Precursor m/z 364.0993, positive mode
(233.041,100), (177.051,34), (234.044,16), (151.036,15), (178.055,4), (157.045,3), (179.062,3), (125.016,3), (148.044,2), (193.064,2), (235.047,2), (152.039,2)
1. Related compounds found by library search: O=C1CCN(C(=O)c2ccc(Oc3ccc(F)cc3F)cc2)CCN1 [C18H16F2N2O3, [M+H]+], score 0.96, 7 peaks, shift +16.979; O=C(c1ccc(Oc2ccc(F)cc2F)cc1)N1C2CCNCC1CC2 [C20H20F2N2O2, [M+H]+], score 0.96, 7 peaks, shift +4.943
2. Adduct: [M+H]+
3. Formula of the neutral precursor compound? C18H15F2NO5
4. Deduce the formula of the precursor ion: C18H16F2NO5+
5. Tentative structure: O=C(O)C1COCCN1C(=O)c1ccc(Oc2ccc(F)c(F)c2)cc1
6. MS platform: Bruker timsTOF Pro 2
7. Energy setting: stepped 20/40/60 eV
8. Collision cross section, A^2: 185.8
